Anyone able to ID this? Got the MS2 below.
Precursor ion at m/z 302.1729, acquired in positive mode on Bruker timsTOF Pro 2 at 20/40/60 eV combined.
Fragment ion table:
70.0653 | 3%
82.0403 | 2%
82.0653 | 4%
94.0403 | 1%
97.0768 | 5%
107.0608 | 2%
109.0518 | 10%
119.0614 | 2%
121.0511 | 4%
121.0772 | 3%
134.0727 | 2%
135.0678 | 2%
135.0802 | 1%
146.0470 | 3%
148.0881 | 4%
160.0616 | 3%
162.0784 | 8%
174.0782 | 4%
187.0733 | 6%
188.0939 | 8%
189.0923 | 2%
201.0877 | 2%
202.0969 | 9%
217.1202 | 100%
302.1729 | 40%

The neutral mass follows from [M+H]+ as 302.1729 - 1.0073 = 301.1656 Da.
Searched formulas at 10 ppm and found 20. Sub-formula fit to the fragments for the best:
C14H19N7O +1.7 ppm, 99%
C13H23N3O5 +6.2 ppm, 95%
C11H25F2N3O2S +6.9 ppm, 72%
The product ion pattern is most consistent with C14H19N7O (mass error +1.7 ppm, RDBE 9).
Explained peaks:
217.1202 C10H13N6+, loss of C4H7NO
188.0939 C9H10N5+, loss of C5H10N2O
187.0733 C8H7N6+, loss of C6H13NO
174.0782 C8H8N5+, loss of C6H12N2O
162.0784 C7H8N5+, loss of C7H12N2O
148.0881 C8H10N3+, loss of C6H10N4O
121.0511 C5H5N4+, loss of C9H15N3O
97.0768 C5H9N2+, loss of C9H11N5O
82.0653 C5H8N+, loss of C9H12N6O
These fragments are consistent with N-cyclopropyl-2-(4-{[1,2,4]triazolo[1,5-a]pyrazin-5-yl}piperazin-1-yl)acetamide, C14H19N7O (O=C(CN1CCN(c2cncc3ncnn23)CC1)NC1CC1).
